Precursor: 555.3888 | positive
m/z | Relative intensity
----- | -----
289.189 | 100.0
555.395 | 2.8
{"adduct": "[2M+Na]+", "neutral_mass": "266.1994", "formula": "C15H26N2O2", "fragments": "289.189 C15H26N2NaO2+", "instrument": "Bruker timsTOF Pro 2", "collision_energy": "20 eV", "ccs": "246.5"}
